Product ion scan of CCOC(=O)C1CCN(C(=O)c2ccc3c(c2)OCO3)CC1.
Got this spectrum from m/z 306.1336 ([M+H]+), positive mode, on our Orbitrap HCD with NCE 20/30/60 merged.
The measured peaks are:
+++ 30-100%: 149.023 | ++ 5-30%: 306.134, 121.028, 65.038 | + 0-5%: 139.039
